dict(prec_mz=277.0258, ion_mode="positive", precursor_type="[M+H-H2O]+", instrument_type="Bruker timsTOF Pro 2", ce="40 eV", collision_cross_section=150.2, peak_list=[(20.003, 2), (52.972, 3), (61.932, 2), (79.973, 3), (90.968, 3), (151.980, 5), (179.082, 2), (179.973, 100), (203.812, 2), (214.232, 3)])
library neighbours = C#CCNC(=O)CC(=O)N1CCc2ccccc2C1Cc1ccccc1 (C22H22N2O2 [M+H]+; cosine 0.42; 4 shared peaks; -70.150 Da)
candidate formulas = C10H9F3N2O3S (+1.7 ppm), C10H12FO7P (-4.7 ppm), C18H11ClS (+7.1 ppm); 74 CHNOPSFCl formulas within 10 ppm
formula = C10H9F3N2O3S
fragments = 179.973 C5HF3NOS+
name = 1-({[5-(trifluoromethyl)-1,3-thiazol-4-yl]formamido}methyl)cyclopropane-1-carboxylic acid
smiles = O=C(NCC1(C(=O)O)CC1)c1ncsc1C(F)(F)F
